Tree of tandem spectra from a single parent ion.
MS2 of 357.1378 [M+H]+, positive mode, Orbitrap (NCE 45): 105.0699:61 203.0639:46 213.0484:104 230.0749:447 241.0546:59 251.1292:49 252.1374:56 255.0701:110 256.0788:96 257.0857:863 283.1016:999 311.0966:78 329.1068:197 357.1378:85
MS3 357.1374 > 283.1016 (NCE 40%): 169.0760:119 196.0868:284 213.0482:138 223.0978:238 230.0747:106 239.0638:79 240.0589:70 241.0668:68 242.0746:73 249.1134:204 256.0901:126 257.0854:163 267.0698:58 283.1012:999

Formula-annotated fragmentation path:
C18H21N4O2S+ -(C3H6O2)-> C15H15N4S+
Candidate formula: C18H20N4O2S. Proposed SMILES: CCOC(=O)C(C)Sc1ncnc2c1cnn2-c1ccc(C)cc1C.
